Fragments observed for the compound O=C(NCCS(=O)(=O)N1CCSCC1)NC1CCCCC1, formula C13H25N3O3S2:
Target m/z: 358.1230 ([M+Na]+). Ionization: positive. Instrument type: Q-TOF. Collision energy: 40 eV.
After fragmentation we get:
81.0361:63 87.0553:517[C3H7N2O+] 93.0694:115 95.0825:46 101.0814:53[C5H11NO+] 135.0553:57 149.0666:43[C6H10N2NaO+] 151.0898:58[C5H15N2OS+] 162.1066:32 169.1331:813[C9H17N2O+] 170.0876:31 170.1416:31[C9H18N2O+] 184.0851:38 191.1155:56[C9H16N2NaO+] 207.0998:39 207.1069:33 259.0148:51 287.1031:46 358.1227:999[C13H25N3NaO3S2+]
